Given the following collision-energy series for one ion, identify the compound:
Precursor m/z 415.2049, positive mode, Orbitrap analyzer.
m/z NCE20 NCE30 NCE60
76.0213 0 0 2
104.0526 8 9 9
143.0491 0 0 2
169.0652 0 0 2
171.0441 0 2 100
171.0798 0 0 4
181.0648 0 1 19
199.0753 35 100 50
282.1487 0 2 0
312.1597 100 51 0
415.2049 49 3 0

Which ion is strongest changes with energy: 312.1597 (C19H22NO3+) at the low end, 171.0441 (C11H7O2+) at the high end.
- Name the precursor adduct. [M+H]+
- Major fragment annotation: 312.1597 C19H22NO3+, 199.0753 C13H11O2+, 181.0648 C13H9O+, 171.0441 C11H7O2+
- Write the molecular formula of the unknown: C23H30N2O3S
- Connectivity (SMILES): CCOc1ccc2ccccc2c1C(=O)NCC1(N2CCSCC2)CCOCC1
